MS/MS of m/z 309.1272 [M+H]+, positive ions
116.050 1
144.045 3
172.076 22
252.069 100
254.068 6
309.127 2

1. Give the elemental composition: C15H20N2O3S
2. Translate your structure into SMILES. CS(=O)(=O)N(Cc1ccc(C(=O)NC2CC2)cc1)C1CC1
3. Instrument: Bruker timsTOF Pro 2
4. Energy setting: 20 eV
5. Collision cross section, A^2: 178.0
